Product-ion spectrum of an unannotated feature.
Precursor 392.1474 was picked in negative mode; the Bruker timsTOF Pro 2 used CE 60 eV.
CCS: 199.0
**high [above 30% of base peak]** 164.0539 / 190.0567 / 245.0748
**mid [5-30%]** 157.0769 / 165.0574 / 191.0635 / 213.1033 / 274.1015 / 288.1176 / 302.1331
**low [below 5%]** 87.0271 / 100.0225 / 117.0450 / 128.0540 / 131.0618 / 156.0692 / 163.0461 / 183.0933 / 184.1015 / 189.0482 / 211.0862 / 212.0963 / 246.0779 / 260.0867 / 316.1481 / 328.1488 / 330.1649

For [M-H]- the neutral molecule weighs 392.1474 + 1.0073 = 393.1547.
Elemental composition C19H27N3O2S2 (+0.5 ppm, RDBE 8), picked from 116 formulas within 10 ppm.
Reading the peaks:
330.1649 C18H24N3OS-, loss of CH2OS
302.1331 C16H20N3OS-, loss of C3H6OS
288.1176 C15H18N3OS-, loss of C4H8OS
274.1015 C14H16N3OS-, loss of C5H10OS
245.0748 C13H13N2OS-, loss of C6H13NOS
190.0567 C10H10N2S-, loss of C9H16NO2S
189.0482 C10H9N2S-, loss of C9H17NO2S
164.0539 C9H10NS-, loss of C10H16N2O2S
100.0225 C4H6NS-, loss of C15H20N2O2S
Annotation: CC1(C)CS(=O)CCN1CCC(=O)Nc1sc2c(c1C#N)CCCCC2, C19H27N3O2S2
